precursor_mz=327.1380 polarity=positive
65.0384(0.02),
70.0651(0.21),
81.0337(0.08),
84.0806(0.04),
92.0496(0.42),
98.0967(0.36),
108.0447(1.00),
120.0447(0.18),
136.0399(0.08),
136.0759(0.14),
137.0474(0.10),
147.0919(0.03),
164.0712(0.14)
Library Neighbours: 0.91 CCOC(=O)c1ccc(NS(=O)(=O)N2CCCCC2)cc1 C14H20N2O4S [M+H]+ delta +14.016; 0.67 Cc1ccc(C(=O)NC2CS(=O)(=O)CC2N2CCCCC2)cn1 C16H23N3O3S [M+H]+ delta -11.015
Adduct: [M+H]+
Formula: C15H22N2O4S
Fragments: 108.0447 C6H6NO+; 98.0967 C6H12N+; 92.0496 C6H6N+
Smiles: CCOC(=O)c1ccc(NS(=O)(=O)N2CCCCCC2)cc1
Instrument: Bruker timsTOF Pro 2
Collision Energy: 40 eV
Ccs: 178.1
